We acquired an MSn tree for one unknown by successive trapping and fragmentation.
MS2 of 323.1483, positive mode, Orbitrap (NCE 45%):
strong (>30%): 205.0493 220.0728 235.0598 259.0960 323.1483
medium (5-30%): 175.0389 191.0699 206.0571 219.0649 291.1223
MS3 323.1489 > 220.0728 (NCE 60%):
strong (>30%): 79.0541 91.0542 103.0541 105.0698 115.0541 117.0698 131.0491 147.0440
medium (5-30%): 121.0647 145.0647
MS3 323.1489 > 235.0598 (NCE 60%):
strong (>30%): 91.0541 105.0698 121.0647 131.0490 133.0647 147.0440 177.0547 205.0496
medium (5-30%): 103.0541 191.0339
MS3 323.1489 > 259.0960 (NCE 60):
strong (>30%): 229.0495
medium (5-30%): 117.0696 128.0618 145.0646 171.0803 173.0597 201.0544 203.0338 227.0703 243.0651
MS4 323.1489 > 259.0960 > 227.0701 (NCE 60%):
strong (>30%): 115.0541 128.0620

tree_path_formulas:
C17H23O6+ -(C5H11O2)-> C12H12O4+
C17H23O6+ -(C5H12O)-> C12H11O5+
C17H23O6+ -(C2H8O2)-> C15H15O4+ -(CH4O)-> C14H11O3+
Question: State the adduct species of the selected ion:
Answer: [M+H]+
Question: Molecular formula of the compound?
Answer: C17H22O6
Question: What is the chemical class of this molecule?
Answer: Phenylpropanoids and polyketides > Coumarins and derivatives
Question: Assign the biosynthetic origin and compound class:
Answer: Shikimates and Phenylpropanoids; Coumarins
Question: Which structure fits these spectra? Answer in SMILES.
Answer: COc1cc2oc(=O)ccc2c(OC)c1CC(O)C(C)(C)OC
Question: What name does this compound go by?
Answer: 6-[(2S)-2-hydroxy-3-methoxy-3-methylbutyl]-5,7-dimethoxychromen-2-one
Question: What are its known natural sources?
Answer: Toddalia asiatica
